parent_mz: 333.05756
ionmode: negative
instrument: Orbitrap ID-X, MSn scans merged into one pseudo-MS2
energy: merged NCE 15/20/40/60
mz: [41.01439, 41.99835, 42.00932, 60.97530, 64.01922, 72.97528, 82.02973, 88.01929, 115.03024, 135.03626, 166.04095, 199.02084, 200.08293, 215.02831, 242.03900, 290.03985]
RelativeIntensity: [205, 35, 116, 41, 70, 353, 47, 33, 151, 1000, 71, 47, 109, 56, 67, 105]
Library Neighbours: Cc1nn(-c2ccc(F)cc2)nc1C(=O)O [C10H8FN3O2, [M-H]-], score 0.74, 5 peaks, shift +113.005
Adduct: [M-H]-
Candidate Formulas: C13H11FN6O2S (0.0 ppm), C11H13F2N4O4P (+1.8 ppm), C7H17Cl2FN8S (-2.9 ppm), C11H21F2O3PS2 (+3.2 ppm), C14H13F3O6 (-4.7 ppm); 52 CHNOPSFCl formulas within 5 ppm
Formula: C13H11FN6O2S
Smiles: C(Sc1nnnn1-c1ccccc1F)C(=O)Nc1cc(C)on1
